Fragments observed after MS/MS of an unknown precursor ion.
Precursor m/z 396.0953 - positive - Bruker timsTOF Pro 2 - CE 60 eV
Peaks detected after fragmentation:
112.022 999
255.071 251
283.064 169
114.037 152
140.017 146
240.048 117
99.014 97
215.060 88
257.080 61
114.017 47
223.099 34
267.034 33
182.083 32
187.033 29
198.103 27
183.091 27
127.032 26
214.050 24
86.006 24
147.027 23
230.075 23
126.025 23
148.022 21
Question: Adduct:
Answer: [M+H]+
Question: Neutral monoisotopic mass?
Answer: 395.0875
Question: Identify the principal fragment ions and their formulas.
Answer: 283.064 C14H11N4OS+, 255.071 C13H11N4S+, 140.017 C6H6NOS+, 114.037 C5H8NS+, 112.022 C5H6NS+
Question: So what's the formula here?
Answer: C19H17N5OS2
Question: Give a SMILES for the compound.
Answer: CCc1ncc(C(=O)Nc2nc(-c3ccccc3)c(-c3nccn3C)s2)s1
